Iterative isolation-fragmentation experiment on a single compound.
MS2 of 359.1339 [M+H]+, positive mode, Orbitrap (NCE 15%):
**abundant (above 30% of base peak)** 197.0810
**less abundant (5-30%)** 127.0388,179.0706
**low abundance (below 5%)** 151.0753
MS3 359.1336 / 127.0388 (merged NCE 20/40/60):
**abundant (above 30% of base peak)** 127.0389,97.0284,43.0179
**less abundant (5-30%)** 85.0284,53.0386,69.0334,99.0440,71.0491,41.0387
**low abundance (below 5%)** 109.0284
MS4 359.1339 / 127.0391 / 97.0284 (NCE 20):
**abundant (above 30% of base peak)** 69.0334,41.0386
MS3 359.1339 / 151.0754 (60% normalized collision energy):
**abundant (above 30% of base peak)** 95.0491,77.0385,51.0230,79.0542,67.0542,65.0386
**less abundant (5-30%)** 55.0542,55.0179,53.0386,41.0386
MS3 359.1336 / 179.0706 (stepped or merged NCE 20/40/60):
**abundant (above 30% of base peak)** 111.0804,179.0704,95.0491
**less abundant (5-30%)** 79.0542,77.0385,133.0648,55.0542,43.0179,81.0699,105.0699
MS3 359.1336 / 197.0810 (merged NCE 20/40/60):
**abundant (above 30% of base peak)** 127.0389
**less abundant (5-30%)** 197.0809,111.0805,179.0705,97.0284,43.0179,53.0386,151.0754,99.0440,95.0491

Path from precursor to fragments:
C16H23O9+, minus C10H16O6 gives C6H7O3+, minus CH2O gives C5H5O2+
C16H23O9+, minus C7H12O7 gives C9H11O2+
C16H23O9+, minus C6H12O6 gives C10H11O3+
C16H23O9+, minus C6H10O5 gives C10H13O4+
{"formula": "C16H22O9", "np_class": "Terpenoids > Monoterpenoids > Secoiridoid monoterpenoids", "smiles": "O=C1OCCC2C1=COC(OC1OC(CO)C(O)C(O)C1O)C2C=C", "name": "Sweroside", "reported_from": "Swertia japonica, Lonicera japonica, Gentiana lutea, among others"}
